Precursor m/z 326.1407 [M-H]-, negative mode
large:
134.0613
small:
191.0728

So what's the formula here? C19H21NO4. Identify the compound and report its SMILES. COC(=O)C(CNC(=O)c1ccccc1C)Cc1ccc(O)cc1. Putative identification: methyl 2-[(4-hydroxyphenyl)methyl]-3-[(2-methylphenyl)formamido]propanoate. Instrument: Bruker timsTOF Pro 2. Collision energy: 20/40/60 eV combined. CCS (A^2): 180.9.
